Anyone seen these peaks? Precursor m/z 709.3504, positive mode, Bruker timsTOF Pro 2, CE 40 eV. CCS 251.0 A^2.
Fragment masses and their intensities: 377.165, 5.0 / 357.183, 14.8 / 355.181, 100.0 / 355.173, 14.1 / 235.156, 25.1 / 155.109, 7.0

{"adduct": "[2M+H]+", "formula": "C16H26N4O3S", "fragments": "235.156 C12H19N4O+", "smiles": "CCc1ncncc1C(=O)NC1CCN(S(=O)(=O)C(C)(C)C)CC1"}
